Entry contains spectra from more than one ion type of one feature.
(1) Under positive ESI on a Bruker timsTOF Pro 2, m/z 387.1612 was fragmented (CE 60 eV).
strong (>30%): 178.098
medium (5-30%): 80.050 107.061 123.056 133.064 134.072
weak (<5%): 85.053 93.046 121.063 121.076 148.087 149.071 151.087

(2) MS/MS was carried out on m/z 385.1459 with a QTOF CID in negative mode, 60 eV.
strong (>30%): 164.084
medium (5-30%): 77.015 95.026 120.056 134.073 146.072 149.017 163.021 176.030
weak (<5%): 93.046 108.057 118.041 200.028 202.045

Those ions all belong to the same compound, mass 386.1539 from 387.1612 as [M+H]+, 386.1532 from 385.1459 as [M-H]-.
1. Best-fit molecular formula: C18H22N6O2S
2. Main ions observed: from the [M-H]- precursor, 164.084 C8H10N3O-; 146.072 C8H8N3-; 134.073 C7H8N3-; 120.056 C6H6N3-; 77.015 C4HN2-
3. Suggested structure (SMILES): OCCn1nc(-c2cccs2)cc1NCc1cnc(N2CCOCC2)nc1
4. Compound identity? 2-[5-({[2-(morpholin-4-yl)pyrimidin-5-yl]methyl}amino)-3-(thiophen-2-yl)-1H-pyrazol-1-yl]ethan-1-ol
